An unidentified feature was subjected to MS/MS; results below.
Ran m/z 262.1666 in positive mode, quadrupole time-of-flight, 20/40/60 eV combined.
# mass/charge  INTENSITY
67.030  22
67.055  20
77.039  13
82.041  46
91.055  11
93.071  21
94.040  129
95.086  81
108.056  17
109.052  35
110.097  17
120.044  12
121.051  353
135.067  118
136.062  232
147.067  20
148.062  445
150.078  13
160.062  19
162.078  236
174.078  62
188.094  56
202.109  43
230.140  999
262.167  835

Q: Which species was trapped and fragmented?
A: [M+H]+
Q: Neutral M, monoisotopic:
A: 261.1590
Q: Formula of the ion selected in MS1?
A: C13H20N5O+
Q: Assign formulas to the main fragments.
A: 230.140 C12H16N5+, 148.062 C6H6N5+, 121.051 C5H5N4+
Q: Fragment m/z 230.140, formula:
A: C12H16N5+
Q: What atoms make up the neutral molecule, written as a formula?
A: C13H19N5O
Q: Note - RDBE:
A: 7
Q: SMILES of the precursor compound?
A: COCC1CCCN(c2nccn3cnnc23)CC1
Q: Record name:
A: 4-(methoxymethyl)-1-{[1,2,4]triazolo[4,3-a]pyrazin-8-yl}azepane
